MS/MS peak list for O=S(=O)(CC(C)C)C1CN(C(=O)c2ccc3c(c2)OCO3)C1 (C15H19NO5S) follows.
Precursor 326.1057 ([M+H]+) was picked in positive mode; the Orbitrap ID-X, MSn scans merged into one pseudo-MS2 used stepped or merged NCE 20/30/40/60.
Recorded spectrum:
63.023  2 C5H3+, 65.038  75 C5H5+, 121.028  28 C7H5O2+, 139.039  3, 149.023  100 C8H5O3+, 326.105  5 C15H20NO5S+
